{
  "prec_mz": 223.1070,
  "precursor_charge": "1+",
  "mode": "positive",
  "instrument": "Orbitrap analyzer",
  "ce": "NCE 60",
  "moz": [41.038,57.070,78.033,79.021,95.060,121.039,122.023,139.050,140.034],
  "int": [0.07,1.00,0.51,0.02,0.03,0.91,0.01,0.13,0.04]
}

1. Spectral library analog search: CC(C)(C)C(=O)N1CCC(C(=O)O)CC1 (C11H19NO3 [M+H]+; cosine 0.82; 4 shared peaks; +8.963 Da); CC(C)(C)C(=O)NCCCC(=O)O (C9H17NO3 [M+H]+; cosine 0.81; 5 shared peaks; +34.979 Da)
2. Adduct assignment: [M+H]+
3. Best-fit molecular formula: C11H14N2O3
4. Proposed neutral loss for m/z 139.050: C5H8O
5. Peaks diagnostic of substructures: 57.070 = butyl cation
6. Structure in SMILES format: CC(C)(C)C(=O)Nc1ccncc1C(=O)O
